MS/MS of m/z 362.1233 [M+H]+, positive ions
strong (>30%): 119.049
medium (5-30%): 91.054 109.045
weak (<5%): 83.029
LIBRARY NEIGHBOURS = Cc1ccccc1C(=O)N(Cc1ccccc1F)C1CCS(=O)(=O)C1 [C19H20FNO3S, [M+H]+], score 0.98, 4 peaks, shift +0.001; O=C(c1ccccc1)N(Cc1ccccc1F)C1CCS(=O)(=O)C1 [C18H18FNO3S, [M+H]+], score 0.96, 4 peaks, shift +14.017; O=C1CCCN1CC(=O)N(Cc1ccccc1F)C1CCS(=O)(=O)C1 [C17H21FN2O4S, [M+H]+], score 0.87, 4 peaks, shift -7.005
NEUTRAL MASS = 361.1148
CANDIDATE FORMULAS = C19H20FNO3S (+3.4 ppm), C12H28NO5PS2 (+3.8 ppm), C12H17F2N7O2S (+7.7 ppm), C19H17F2NO4 (+9.6 ppm), C10H22Cl2FN7O2 (-9.9 ppm); 87 CHNOPSFCl formulas within 10 ppm
FORMULA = C19H20FNO3S
PRECURSOR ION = C19H21FNO3S+
DIAGNOSTIC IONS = 109.045 = fluorobenzyl, 91.054 = benzyl/tropylium
GROUPS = amide, sulfone, benzene ring, aryl fluoride
NAME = N-(1,1-dioxo-1lambda6-thiolan-3-yl)-N-[(2-fluorophenyl)methyl]-4-methylbenzamide
SMILES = O=S1(=O)CCC(N(Cc2ccccc2F)C(=O)c2ccc(C)cc2)C1
INSTRUMENT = Bruker timsTOF Pro 2
COLLISION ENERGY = 40 eV
CCS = 180.9
